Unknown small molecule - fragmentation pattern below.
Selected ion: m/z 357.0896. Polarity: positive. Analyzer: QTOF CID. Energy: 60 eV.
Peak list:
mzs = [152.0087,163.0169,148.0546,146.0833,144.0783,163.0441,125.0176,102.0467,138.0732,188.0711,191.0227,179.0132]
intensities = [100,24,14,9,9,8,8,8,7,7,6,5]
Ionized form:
[M+H]+
Which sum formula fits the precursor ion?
C13H17F4N2O3S+
Assign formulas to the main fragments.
163.0441 C6H11O3S+; 163.0169 C4H7N2O3S+
What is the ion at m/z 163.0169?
C4H7N2O3S+
Elemental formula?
C13H16F4N2O3S
Functional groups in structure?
amide; sulfonamide; benzene ring; trifluoromethyl; aryl fluoride
Enter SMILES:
CCCCN(CC(N)=O)S(=O)(=O)c1ccc(F)c(C(F)(F)F)c1
Record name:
2-[N-butyl-4-fluoro-3-(trifluoromethyl)benzenesulfonamido]acetamide
